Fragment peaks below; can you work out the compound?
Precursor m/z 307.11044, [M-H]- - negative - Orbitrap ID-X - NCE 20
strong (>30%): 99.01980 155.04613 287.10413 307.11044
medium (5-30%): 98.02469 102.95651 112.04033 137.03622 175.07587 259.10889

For [M-H]- the neutral molecule weighs 307.11044 + 1.0073 = 308.1177.
Of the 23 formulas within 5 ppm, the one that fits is C15H17FN2O4 (+1.6 ppm, RDBE 8).
Product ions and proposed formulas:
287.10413 C15H15N2O4-, loss of hydrogen fluoride (FH)
259.10889 C14H15N2O3-, loss of CHFO
175.07587 C11H11O2-, loss of C4H5FN2O2
155.04613 C6H7N2O3-, loss of C9H9FO
112.04033 C5H6NO2-, loss of C10H10FNO2
99.01980 C3H3N2O2-, loss of C12H13FO2
98.02469 C4H4NO2-, loss of C11H12FNO2
Annotated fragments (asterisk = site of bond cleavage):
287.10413 *c1cccc(C(CNC(=O)CN2C(=O)CCC2=O)OC)c1
259.10889 *c1cccc(C(*)CNC(=O)CN2C(=O)CCC2=O)c1
155.04613 *NC(=O)CN1C(=O)CCC1=O
112.04033 *CN1C(=O)CCC1=O
Formula C15H17FN2O4 - structure c1cc(F)cc(C(CNC(=O)CN2C(=O)CCC2=O)OC)c1.
